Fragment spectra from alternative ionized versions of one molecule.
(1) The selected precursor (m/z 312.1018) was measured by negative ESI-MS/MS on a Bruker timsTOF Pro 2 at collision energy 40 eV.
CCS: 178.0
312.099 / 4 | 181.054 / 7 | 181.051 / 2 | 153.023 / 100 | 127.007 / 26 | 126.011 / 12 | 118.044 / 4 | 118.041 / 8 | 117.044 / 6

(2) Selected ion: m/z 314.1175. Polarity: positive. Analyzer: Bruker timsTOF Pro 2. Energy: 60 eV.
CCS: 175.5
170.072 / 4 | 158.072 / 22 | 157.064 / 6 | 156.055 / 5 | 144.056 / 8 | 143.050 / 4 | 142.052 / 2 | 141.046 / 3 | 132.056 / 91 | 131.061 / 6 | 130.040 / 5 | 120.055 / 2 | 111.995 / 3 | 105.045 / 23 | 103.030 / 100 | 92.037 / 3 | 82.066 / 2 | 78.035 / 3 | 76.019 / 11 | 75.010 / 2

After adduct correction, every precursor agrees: 313.1091 from 312.1018 as [M-H]-; 313.1102 from 314.1175 as [M+H]+.
Assigned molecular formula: C16H16ClN5
Peak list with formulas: from the [M+H]+ precursor, 158.072 C9H8N3+, 132.056 C7H6N3+, 105.045 C6H5N2+, 103.030 C6H3N2+, 76.019 C5H2N+
Candidate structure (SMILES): N#Cc1ccc(N2CCC(Nc3ccc(Cl)cn3)CC2)nc1
